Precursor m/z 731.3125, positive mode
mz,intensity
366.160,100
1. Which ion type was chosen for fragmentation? [2M+H]+
2. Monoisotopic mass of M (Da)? 365.1522
3. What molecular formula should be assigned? C16H23N5O3S
4. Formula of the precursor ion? C32H47N10O6S2+
5. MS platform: Bruker timsTOF Pro 2
6. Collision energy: 20 eV
7. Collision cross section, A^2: 272.5
